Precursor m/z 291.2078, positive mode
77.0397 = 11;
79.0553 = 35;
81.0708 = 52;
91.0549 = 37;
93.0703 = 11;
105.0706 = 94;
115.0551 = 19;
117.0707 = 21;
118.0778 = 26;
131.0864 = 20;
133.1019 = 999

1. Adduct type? [M+H]+
2. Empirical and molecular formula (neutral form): C17H26N2O2
3. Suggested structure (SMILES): Cc1cc(C)c(CNC(=O)NC2CC(CCO)C2)c(C)c1
4. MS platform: Bruker timsTOF Pro 2
5. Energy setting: 40 eV
